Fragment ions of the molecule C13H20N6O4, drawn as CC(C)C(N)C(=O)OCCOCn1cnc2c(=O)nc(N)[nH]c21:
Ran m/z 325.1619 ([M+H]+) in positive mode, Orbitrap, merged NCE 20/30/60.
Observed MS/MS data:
below 5%: 110.0346
5-30%: 72.0804 [C4H10N+]	146.1174 [C7H16NO2+]	135.0299 [C5H3N4O+]	84.0804 [C5H10N+]	153.0405	55.0540 [C4H7+]	73.0280 [C3H5O2+]	325.1609 [C13H21N6O4+]	156.1017 [C8H14NO2+]	174.1123 [C8H16NO3+]	45.0333 [C2H5O+]
above 30% of base peak: 152.0565 [C5H6N5O+]
